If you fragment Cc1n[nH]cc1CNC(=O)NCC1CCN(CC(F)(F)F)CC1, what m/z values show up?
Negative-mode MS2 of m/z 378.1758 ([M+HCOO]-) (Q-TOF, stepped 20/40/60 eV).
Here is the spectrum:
strong (>30%): 218.1102 332.1700 [C14H21F3N5O-]
medium (5-30%): 218.1181 238.1175 [C9H15F3N3O-]
weak (<5%): 178.1000 289.1639 289.1672
CCS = 189.8
